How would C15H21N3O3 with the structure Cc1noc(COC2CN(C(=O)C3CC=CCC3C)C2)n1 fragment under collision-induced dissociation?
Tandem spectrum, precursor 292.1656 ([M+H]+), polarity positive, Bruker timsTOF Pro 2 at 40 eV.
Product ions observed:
67.055;133
69.033;21
69.045;41
93.070;66
95.086;999
97.040;172
115.051;36
141.066;21
153.067;43
170.093;40
171.077;24
